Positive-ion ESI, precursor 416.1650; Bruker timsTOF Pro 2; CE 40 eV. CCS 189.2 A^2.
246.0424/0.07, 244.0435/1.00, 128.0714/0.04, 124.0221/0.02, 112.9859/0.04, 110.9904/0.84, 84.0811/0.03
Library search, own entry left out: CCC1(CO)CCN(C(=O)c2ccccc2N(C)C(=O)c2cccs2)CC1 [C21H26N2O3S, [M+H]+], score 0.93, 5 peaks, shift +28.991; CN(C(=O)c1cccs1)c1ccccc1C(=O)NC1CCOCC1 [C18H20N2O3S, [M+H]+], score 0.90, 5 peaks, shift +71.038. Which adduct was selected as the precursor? [M+H]+. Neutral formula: C21H25N3O4S. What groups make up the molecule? amide; carbamate; benzene ring; piperidine; thiophene. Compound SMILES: CCOC(=O)N1CCC(NC(=O)c2ccccc2N(C)C(=O)c2cccs2)CC1.
